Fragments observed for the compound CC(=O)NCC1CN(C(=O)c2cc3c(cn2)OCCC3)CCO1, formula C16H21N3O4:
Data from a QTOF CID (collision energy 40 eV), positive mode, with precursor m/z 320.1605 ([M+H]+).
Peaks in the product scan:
strong (>30%): 134.0611 [C8H8NO+]
medium (5-30%): 162.0560 [C9H8NO2+] 152.0713 [C8H10NO2+]
weak (<5%): 205.0982 [C11H13N2O2+] 79.0552 100.0764 [C5H10NO+]
Collision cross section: 172.2
